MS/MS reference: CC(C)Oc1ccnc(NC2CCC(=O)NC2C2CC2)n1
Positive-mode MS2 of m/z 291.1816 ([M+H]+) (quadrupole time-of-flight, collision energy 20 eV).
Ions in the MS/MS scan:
strong (>30%): 232.1093 [C12H14N3O2+] 249.1350 [C12H17N4O2+]
medium (5-30%): 291.1827 [C15H23N4O2+] 112.0513 [C4H6N3O+]
weak (<5%): 138.0919 [C8H12NO+] 204.1137 [C11H14N3O+]
